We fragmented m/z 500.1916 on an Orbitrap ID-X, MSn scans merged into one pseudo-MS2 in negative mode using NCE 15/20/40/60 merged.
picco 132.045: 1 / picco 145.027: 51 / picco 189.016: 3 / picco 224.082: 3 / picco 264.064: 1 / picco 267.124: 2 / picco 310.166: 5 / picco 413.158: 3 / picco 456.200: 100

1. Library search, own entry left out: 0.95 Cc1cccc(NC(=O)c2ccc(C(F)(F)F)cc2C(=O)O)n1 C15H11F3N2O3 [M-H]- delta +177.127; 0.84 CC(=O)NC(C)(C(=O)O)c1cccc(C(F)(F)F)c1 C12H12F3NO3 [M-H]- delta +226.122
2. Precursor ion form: [M-H]-
3. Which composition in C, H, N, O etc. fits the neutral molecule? C25H26F3N5O3
4. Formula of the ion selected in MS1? C25H25F3N5O3-
5. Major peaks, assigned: 456.200 C24H25F3N5O-; 310.166 C17H20N5O-; 145.027 C7H4F3-
6. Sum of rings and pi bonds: 14
7. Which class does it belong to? Anilides
8. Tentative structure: CN(C)c1nc(Cc2ccc(NC(=O)c3ccc(C(F)(F)F)cc3)cc2)nc(N(C)C)c1CC(=O)O
